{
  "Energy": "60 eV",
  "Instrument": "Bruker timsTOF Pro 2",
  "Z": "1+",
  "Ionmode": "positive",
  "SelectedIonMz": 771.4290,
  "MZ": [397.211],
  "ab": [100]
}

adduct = [2M+Na]+
formula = C21H30N2O4
fragments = 397.211 C21H30N2NaO4+
